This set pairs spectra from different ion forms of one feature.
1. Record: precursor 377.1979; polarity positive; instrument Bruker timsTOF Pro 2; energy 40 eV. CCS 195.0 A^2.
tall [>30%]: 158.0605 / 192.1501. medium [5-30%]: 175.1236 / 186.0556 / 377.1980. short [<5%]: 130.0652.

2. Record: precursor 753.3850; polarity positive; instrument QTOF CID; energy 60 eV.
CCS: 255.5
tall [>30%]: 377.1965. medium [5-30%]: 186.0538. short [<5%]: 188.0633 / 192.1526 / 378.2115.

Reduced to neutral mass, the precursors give 376.1906 from 377.1979 as [M+H]+; 376.1889 from 753.3850 as [2M+H]+.
Formula	C22H24N4O2
Fragments	from the [M+H]+ precursor, 192.1501 C11H18N3+; 186.0556 C11H8NO2+; 175.1236 C11H15N2+; 158.0605 C10H8NO+; 130.0652 C9H8N+
Smiles	O=C(Cc1cc2ccccc2[nH]c1=O)NCC1CCN(c2ccncc2)CC1
